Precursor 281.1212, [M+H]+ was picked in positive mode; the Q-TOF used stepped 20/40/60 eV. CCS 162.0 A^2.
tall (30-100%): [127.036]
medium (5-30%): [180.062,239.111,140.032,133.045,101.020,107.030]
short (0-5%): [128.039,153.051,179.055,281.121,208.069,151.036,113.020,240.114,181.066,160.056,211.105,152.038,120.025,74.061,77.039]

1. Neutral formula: C13H14F2N4O
2. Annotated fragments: 239.111 C11H13F2N4+; 127.036 C7H5F2+
3. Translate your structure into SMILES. CC(=O)N(C)Cc1cn(Cc2ccc(F)cc2F)nn1
